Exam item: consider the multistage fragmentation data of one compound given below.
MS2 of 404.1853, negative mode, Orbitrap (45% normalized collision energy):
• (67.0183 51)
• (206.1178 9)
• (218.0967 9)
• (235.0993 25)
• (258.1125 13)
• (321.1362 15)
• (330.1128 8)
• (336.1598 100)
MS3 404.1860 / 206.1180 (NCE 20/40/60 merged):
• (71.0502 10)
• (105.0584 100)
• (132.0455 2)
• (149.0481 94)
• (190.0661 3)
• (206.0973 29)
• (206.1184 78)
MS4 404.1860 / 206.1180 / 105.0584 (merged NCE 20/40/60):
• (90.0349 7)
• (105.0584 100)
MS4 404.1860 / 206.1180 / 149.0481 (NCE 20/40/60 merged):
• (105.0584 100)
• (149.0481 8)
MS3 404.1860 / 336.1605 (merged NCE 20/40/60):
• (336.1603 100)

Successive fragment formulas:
C25H26NO4-, minus C13H10O2 gives C12H16NO2-, minus C5H9O2 gives C7H7N-
C25H26NO4-, minus C13H10O2 gives C12H16NO2-, minus C4H9 gives C8H7NO2-
C25H26NO4-, minus C4H4O gives C21H22NO3-
{"adduct": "[M-H]-", "formula": "C25H27NO4", "smiles": "N1C(C)=C(C(=O)OCCCC)C(c2ccco2)C2=C1CC(c1ccccc1)CC2=O"}
